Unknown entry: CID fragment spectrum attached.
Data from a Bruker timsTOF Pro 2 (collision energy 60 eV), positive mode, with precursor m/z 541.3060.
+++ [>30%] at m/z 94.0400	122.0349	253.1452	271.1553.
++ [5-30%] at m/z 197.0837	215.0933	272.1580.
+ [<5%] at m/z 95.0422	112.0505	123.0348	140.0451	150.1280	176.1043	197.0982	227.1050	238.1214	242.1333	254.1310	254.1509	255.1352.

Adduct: [2M+H]+
Neutral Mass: 270.1481
Formula: C15H18N4O
Rdbe: 9
Groups: amide; aniline nitrogen; benzene ring
Smiles: CC(C)(C)c1ccc(NC(=O)c2nccnc2N)cc1
Name: 3-amino-N-(4-tert-butylphenyl)pyrazine-2-carboxamide
